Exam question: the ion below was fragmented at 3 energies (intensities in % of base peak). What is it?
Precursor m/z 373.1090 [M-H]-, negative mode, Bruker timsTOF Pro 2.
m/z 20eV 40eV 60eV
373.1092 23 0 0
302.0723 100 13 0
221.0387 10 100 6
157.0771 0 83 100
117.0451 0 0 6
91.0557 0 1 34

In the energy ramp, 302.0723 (C13H12N5O2S-) starts as the base peak and 157.0771 (C10H9N2-) ends as it.
formula: C16H18N6O3S
name: 3-[3-(1-benzyl-1H-pyrazole-4-sulfonamido)-1H-pyrazol-1-yl]propanamide
smiles: c1(Cn2cc(S(=O)(=O)Nc3ccn(CCC(N)=O)n3)cn2)ccccc1
